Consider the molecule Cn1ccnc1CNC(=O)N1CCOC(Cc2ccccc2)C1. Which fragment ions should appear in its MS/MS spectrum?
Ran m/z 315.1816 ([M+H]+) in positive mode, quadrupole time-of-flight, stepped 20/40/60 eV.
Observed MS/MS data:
<pre>
138.067 = 100 [C6H8N3O+]
95.061 = 66 [C5H7N2+]
178.124 = 6 [C11H16NO+]
91.055 = 4 [C7H7+]
315.183 = 4 [C17H23N4O2+]
117.071 = 3 [C9H9+]
</pre>
Ion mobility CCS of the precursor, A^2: 177.7
